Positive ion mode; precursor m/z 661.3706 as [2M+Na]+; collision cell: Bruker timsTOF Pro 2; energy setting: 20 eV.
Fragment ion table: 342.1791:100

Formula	C17H25N3O3
Fragments	342.1791 C17H25N3NaO3+
